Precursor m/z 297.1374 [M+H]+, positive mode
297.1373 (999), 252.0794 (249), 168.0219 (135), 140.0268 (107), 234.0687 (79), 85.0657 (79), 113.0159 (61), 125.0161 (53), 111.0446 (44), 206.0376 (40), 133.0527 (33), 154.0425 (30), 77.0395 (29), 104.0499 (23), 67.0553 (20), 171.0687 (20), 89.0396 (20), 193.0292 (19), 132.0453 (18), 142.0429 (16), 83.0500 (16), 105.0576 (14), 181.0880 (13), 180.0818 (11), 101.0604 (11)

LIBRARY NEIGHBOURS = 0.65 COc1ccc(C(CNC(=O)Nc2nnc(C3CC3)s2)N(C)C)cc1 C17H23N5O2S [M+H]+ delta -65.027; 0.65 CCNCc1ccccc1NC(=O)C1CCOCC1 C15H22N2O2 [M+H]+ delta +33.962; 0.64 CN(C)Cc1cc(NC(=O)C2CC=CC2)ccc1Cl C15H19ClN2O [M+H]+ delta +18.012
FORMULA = C15H21ClN2O2
NEUTRAL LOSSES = C2H7N (dimethylamine or ethylamine) to 252.0794
RDBE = 6
NAME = N-{4-chloro-3-[(dimethylamino)methyl]phenyl}oxane-3-carboxamide
SMILES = CN(C)Cc1cc(NC(=O)C2CCCOC2)ccc1Cl
INSTRUMENT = Bruker timsTOF Pro 2
COLLISION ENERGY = stepped 20/40/60 eV
CCS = 174.6
